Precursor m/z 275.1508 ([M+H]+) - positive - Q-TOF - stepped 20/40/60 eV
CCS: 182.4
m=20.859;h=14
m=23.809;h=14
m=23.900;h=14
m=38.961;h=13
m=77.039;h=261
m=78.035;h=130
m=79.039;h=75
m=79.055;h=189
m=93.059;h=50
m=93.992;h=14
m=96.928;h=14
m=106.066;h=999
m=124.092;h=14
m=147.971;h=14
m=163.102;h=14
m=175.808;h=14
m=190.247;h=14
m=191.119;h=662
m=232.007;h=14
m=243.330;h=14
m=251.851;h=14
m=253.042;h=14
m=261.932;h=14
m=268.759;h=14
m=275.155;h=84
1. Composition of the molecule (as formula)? C14H18N4O2
2. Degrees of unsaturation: 8
3. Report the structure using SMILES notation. c1(C)ncccc1CN1CC(O)CC1c1nc(C)no1
